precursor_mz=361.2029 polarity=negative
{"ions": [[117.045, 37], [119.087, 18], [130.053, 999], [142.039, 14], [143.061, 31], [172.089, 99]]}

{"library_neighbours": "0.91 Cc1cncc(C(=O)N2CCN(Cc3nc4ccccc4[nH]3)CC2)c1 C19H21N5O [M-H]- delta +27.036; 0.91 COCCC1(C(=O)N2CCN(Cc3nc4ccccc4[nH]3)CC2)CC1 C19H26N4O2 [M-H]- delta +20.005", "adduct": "[M-H]-", "candidate_formulas": "C22H26N4O (-1.3 ppm), C21H30O5 (+2.4 ppm), C22H31FOS (+6.1 ppm), C18H32ClFN2O2 (-9.5 ppm); 38 CHNOPSFCl formulas within 10 ppm", "formula": "C22H26N4O", "precursor_ion": "C22H25N4O-", "smiles": "Cc1cc(C)c(C(=O)N2CCN(Cc3nc4ccccc4[nH]3)CC2)c(C)c1", "name": "2-{[4-(2,4,6-trimethylbenzoyl)piperazin-1-yl]methyl}-1H-1,3-benzodiazole", "instrument": "Bruker timsTOF Pro 2", "collision_energy": "60 eV", "ccs": "206.3"}
